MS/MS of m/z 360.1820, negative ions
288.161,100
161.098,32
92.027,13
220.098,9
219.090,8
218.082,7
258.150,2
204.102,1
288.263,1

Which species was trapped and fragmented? [M-H]-. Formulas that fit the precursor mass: C11H29F2N7S2 (-0.3 ppm), C20H27NO5 (+1.0 ppm), C13H24FN7O4 (+5.2 ppm), C13H27F4N5S (-8.5 ppm); 44 CHNOPSFCl formulas within 10 ppm. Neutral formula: C20H27NO5. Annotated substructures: carboxylic acid, amide, benzene ring. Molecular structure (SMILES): C(=O)(c1cccc(OC2CCCC2)c1)N(CCC(=O)O)C1CCOCC1. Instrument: Bruker timsTOF Pro 2. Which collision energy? 40 eV. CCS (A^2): 191.8.
